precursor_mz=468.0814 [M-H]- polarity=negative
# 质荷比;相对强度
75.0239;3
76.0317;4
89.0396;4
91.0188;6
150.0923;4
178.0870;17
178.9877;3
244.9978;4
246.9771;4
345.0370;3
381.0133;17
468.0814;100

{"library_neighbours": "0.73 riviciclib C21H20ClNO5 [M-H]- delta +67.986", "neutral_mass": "469.0904", "candidate_formulas": "C22H20F4NO2PS (-0.4 ppm), C25H18ClF2NO4 (-1.2 ppm), C18H12FN9O6 (-1.7 ppm), C17H24FNO9S2 (+2.2 ppm), C22H19ClF3NO5 (-3.6 ppm); 186 CHNOPSFCl formulas within 5 ppm", "formula": "C22H19ClF3NO5", "fragments": "178.9877 C7H3ClF3-, 76.0317 C6H4-", "name": "Voruciclib", "smiles": "CN1CCC(c2c(O)cc(O)c3c(=O)cc(-c4ccc(C(F)(F)F)cc4Cl)oc23)C1CO", "instrument": "Orbitrap ID-X, MSn scans merged into one pseudo-MS2", "collision_energy": "merged NCE 20/40/60"}
